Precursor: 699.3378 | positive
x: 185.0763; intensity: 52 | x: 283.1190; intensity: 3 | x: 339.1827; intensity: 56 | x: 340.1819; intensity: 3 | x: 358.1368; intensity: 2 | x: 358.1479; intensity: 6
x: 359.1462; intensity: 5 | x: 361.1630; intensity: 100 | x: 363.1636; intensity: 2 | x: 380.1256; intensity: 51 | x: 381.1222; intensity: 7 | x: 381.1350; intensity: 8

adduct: [2M+Na]+
formula: C19H22N4O2
fragments: 361.1630 C19H22N4NaO2+
groups: amide, benzene ring, pyrimidine
name: N-{4-[(butan-2-yl)carbamoyl]phenyl}-2-cyclopropylpyrimidine-4-carboxamide
smiles: CCC(C)NC(=O)c1ccc(NC(=O)c2ccnc(C3CC3)n2)cc1
instrument: Bruker timsTOF Pro 2
collision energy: 40 eV
ccs: 277.9
